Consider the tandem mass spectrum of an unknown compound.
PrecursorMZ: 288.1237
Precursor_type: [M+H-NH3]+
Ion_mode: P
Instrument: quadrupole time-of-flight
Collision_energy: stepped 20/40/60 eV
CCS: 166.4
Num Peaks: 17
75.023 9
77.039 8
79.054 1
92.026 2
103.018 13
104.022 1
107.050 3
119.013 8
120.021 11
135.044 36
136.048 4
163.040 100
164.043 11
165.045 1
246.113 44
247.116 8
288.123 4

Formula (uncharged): C16H20N2O4. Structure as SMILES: C1CCN(C(=O)c2cccc(C(=O)OC)c2)C(CC(N)=O)C1. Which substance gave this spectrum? methyl 3-[2-(carbamoylmethyl)piperidine-1-carbonyl]benzoate.
